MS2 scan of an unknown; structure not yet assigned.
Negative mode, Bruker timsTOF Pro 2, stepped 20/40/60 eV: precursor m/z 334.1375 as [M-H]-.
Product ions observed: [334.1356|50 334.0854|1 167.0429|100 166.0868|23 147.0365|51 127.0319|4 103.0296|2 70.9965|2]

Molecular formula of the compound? C17H19F2N3O2. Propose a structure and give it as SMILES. O=C(NCC1(C2(O)CCC2)CC1)c1c(C(F)F)nc2ccccn12.
